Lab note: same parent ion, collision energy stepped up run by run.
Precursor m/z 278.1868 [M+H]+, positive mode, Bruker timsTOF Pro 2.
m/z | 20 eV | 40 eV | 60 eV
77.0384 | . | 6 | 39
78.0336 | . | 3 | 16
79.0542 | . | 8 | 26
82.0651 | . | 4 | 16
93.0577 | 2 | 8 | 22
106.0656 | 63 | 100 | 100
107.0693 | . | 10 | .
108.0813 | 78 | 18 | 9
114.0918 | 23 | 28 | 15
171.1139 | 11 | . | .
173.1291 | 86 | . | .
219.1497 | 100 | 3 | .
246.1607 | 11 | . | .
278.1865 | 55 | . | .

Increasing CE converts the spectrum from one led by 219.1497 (C13H19N2O+) to one led by 106.0656 (C7H8N+).
MS2 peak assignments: 246.1607 C14H20N3O+, 219.1497 C13H19N2O+, 173.1291 C8H17N2O2+, 171.1139 C8H15N2O2+, 114.0918 C6H12NO+, 108.0813 C7H10N+, 106.0656 C7H8N+, 93.0577 C6H7N+
Formula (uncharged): C15H23N3O2
SMILES: CNC(=O)C1(COC)CCCN1Cc1cccnc1C
